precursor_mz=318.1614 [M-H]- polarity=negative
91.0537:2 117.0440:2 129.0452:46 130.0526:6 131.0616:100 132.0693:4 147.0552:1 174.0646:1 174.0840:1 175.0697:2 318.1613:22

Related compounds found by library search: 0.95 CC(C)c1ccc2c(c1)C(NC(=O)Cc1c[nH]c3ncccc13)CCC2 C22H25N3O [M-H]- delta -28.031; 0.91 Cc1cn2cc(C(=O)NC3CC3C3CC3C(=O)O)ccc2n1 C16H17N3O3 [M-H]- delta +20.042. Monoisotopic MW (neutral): 319.1685. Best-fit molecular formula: C20H21N3O. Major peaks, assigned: 131.0616 C8H7N2-; 130.0526 C8H6N2-; 129.0452 C8H5N2-. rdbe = 12. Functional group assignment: amide; benzene ring; pyridine. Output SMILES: c1ccnc2[nH]cc(CC(=O)NC3(C)CCCc4ccccc43)c12. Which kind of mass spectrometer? Bruker timsTOF Pro 2. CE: 40 eV. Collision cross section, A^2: 177.8.
